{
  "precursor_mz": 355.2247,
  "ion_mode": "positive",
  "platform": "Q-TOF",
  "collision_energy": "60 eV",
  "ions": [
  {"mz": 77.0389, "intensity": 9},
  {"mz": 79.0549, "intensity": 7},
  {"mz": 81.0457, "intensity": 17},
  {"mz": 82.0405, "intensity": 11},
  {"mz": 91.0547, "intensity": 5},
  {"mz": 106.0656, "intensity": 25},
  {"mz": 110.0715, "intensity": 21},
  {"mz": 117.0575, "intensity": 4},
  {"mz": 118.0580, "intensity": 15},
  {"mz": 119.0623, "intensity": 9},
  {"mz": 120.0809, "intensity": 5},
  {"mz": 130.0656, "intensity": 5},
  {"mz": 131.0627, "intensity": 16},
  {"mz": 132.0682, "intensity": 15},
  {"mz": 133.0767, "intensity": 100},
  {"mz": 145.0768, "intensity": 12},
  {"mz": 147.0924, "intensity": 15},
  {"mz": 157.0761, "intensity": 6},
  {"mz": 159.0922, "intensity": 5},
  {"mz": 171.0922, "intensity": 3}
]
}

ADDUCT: [M+H]+
FORMULA: C19H26N6O
SMILES: CCn1ncc(CNC(=O)C2C3CCC2(c2ccnn2C2CCC2)C3)n1
NAME: 1-(1-cyclobutyl-1H-pyrazol-5-yl)-N-[(2-ethyl-2H-1,2,3-triazol-4-yl)methyl]bicyclo[2.1.1]hexane-5-carboxamide
